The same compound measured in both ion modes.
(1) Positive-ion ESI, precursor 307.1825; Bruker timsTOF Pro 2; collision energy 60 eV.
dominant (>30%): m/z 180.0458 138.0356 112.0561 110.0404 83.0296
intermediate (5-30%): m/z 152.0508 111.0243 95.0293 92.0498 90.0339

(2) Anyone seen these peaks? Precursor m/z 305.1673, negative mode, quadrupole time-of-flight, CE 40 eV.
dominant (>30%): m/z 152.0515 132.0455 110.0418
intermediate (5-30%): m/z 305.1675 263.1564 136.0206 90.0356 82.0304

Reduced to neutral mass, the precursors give 306.1752 from 307.1825 as [M+H]+, 306.1746 from 305.1673 as [M-H]-.
formula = C17H23FN2O2
fragments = from the [M-H]- precursor, 263.1564 C15H20FN2O-, 152.0515 C8H7FNO-, 136.0206 C7H3FNO-, 132.0455 C8H6NO-, 110.0418 C6H5FN-
smiles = CC(=O)Nc1ccc(F)c(C(=O)NCCCC2CCCC2)c1
